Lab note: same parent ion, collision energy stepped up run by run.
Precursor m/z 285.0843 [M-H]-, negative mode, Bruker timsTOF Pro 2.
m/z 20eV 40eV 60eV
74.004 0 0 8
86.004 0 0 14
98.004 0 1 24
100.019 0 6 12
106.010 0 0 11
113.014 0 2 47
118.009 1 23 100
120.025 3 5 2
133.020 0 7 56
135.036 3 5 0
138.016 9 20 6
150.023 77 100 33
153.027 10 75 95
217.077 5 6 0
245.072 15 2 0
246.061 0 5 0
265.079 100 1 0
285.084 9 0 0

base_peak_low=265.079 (C16H10FN2O-); base_peak_high=118.009 (C7HFN-)
Anyone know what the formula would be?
C16H12F2N2O
Proposed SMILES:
C1c2ccccc2C(Nc2c(F)cc(C#N)cc2F)C1O
